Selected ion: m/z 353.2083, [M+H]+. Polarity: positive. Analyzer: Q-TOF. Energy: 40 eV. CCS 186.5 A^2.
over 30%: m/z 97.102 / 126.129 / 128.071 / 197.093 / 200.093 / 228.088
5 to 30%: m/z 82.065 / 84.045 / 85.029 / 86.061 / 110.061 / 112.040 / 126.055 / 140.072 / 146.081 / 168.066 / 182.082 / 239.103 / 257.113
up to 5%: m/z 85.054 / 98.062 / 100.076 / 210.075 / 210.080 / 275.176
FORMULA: C18H28N2O5
SMILES: CC1CCC(N2CC(C(=O)N3CCOC(CC(=O)O)C3)CC2=O)CC1
